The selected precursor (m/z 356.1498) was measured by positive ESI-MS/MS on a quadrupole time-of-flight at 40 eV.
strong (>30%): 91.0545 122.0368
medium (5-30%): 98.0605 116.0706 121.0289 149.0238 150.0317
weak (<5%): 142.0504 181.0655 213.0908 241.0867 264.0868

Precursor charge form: [M+H]+
Formula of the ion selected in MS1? C20H22NO5+
Assignment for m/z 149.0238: C8H5O3+
Q: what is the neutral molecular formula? C20H21NO5
Report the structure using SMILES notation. COc1cc(C(=O)N2CCC(C(=O)O)C2)ccc1OCc1ccccc1
